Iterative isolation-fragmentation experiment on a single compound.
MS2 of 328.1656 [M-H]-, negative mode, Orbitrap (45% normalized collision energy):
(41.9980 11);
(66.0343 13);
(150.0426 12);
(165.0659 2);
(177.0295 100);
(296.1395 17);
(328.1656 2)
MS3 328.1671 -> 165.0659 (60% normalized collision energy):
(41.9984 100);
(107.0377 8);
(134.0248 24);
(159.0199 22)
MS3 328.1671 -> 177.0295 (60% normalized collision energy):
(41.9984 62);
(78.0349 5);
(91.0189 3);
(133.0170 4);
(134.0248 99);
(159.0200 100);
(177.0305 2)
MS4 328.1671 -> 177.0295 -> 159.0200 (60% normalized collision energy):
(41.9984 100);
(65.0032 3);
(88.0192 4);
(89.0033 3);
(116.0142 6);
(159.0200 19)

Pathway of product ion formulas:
C18H22N3O3- -(C10H13NO)-> C8H9N2O2-
C18H22N3O3- -(C10H17N)-> C8H5N2O3- -(H2O)-> C8H3N2O2-
Formula: C18H23N3O3
Smiles: COc1ccc(C(N)=O)cc1NC(=O)C(CC(C)C)n1cccc1
